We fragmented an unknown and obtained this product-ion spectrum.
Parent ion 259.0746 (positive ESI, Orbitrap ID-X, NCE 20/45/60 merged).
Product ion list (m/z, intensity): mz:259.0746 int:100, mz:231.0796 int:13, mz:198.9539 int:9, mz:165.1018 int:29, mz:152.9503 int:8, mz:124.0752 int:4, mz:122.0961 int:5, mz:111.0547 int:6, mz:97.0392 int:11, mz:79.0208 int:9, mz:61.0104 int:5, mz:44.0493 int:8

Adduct [M+H-H2O]+ -> M = 259.0746 + 17.0033 = 276.0779 Da
Considering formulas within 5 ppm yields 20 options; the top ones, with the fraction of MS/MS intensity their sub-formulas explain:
C10H16N2O5S -0.4 ppm, 84%
C12H13N4O2P +1.0 ppm, 44%
C8H10F2N6O3 -1.3 ppm, 40%
C9H14FN4O3P -3.1 ppm, 71%
C10H14ClFN4O2 -3.8 ppm, 71%
Peak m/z 79.0208 is consistent with C2H7OS+, a subformula of C10H16N2O5S but not of C9H14FN4O3P.
best_formula=C10H16N2O5S ppm_error=-0.4 rdbe=4
Observed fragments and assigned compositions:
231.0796 C9H15N2O3S+, loss of carbon monoxide (CO)
165.1018 C9H13N2O+, loss of CH2O3S
122.0961 C8H12N+, loss of C2H3NO4S
111.0547 C5H7N2O+, loss of C5H8O3S
97.0392 C4H5N2O+, loss of C6H10O3S
79.0208 C2H7OS+, loss of C8H8N2O3
44.0493 C2H6N+, loss of C8H9NO4S
Structural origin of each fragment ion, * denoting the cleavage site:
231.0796 *CCCCC1C2NC(=O)NC2CS1(=O)=O
97.0392 *CC1NC(=O)NC1*
So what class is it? Organoheterocyclic compounds / Biotin and derivatives
Hit: Biotin sulfone, C10H16N2O5S, O=C(O)CCCCC1C2NC(=O)NC2CS1(=O)=O
